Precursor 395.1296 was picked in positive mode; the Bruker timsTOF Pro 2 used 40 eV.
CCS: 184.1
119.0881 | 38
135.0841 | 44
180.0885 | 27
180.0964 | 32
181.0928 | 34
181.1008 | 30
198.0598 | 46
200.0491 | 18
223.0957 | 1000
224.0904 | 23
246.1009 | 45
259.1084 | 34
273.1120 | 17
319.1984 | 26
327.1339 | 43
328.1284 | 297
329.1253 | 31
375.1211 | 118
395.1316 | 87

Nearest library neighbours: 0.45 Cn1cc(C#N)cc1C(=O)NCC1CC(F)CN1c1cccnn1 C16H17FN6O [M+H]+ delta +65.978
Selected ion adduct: [M+Na]+
Elemental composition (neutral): C19H18F2N4O2
What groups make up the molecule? amide, benzene ring, pyridine, piperidine
Molecular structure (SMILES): O=C(c1cccc(OC(F)F)c1)N1CCC(c2nnc3ccccn23)CC1
